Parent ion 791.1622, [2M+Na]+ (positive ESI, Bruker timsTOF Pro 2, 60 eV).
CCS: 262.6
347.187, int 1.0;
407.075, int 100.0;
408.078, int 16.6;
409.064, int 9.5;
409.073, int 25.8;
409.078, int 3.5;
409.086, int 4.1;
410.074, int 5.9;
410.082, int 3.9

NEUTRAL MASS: 384.0852
FORMULA: C18H16ClF3N2O2
PRECURSOR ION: C36H32Cl2F6N4NaO4+
